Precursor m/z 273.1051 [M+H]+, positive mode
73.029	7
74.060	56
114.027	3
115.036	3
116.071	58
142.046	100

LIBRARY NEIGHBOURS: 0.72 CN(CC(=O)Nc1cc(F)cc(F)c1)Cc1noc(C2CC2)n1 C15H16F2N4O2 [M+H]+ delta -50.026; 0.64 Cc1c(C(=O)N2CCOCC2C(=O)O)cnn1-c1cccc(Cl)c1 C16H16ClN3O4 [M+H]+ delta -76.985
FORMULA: C12H14F2N2O3
FRAGMENTS: 142.046 C7H6F2N+; 116.071 C5H10NO2+; 114.027 C6H4F2+; 74.060 C3H8NO+; 73.029 C3H5O2+
SMILES: CN(CCC(=O)O)CC(=O)Nc1cc(F)cc(F)c1
NAME: 3-({[(3,5-difluorophenyl)carbamoyl]methyl}(methyl)amino)propanoic acid
INSTRUMENT: Bruker timsTOF Pro 2
COLLISION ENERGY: 40 eV
CCS: 164.4
